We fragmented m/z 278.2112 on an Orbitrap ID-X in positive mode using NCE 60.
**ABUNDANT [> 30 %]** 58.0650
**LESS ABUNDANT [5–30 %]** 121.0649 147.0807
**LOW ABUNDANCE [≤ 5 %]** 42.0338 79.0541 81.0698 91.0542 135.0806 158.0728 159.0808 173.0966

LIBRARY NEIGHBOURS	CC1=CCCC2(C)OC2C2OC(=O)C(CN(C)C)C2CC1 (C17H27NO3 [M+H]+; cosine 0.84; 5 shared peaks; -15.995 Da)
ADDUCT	[M+H]+
NEUTRAL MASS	277.2042
CANDIDATE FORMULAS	C17H27NO2 (-0.9 ppm), C12H28ClN5 (+2.2 ppm), C10H27N7S (-3.4 ppm), C10H24FN7O (+4.6 ppm)
FORMULA	C17H27NO2
FRAGMENTS	147.0807 C10H11O+, 121.0649 C8H9O+, 91.0542 C7H7+, 58.0650 C3H8N+
CLASS	Phenol ethers / Anisoles
SMILES	C1CCC(O)(C(CN(C)C)c2ccc(OC)cc2)CC1
NAME	venlafaxine
